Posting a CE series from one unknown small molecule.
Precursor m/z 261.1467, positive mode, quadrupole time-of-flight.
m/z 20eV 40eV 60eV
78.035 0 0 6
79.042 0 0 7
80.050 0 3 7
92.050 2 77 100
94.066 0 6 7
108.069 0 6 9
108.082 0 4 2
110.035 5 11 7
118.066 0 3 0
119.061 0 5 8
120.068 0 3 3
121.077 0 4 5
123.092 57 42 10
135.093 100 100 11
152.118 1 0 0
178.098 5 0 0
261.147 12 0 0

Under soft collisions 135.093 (C8H11N2+) leads; under hard collisions 92.050 (C6H6N+) leads.
What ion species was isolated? [M+H]+
Formula: C12H16N6O
Can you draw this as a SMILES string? CN(C)c1ncccc1CNC(=O)Nc1cn[nH]c1
